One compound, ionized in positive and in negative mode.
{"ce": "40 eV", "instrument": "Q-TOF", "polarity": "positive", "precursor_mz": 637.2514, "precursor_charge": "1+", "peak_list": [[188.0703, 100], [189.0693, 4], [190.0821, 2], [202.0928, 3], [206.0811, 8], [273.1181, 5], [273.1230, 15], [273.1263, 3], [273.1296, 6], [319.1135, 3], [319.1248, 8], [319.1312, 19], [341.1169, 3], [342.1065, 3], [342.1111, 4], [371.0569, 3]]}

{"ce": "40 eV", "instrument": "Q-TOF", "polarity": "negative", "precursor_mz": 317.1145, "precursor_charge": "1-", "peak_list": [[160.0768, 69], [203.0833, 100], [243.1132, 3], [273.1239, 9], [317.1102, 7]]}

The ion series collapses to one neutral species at 318.1221 from 637.2514 as [2M+H]+, 318.1218 from 317.1145 as [M-H]-.
FORMULA: C16H18N2O5
FRAGMENTS: from the [M-H]- precursor, 273.1239 C15H17N2O3-; 243.1132 C14H15N2O2-; 203.0833 C11H11N2O2-; 160.0768 C10H10NO-
SMILES: O=C(NC1CCOC1C(=O)O)c1cccc(N2CCCC2=O)c1
